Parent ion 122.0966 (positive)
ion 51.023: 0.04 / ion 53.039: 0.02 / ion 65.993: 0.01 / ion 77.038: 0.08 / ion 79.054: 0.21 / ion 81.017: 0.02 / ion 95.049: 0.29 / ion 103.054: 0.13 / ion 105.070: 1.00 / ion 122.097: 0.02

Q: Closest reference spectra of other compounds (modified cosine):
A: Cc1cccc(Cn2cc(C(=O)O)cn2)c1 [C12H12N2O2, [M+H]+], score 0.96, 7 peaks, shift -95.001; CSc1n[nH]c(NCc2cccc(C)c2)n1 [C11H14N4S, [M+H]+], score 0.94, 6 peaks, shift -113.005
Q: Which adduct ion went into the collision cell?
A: [M+H]+
Q: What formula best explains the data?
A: C8H11N
Q: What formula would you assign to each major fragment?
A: 105.070 C8H9+, 79.054 C6H7+, 77.038 C6H5+
Q: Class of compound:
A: Benzenoids > Benzene and substituted derivatives > Phenethylamines
Q: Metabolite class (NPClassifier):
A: Alkaloids; Tyrosine alkaloids; Phenylethylamines
Q: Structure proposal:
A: c1ccccc1CCN
Q: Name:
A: Phenethylamine
Q: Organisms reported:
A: Senegalia berlandieri, Homo sapiens, Desmodium triflorum and others
Q: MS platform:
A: Orbitrap ID-X
Q: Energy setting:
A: merged NCE 20/30/60
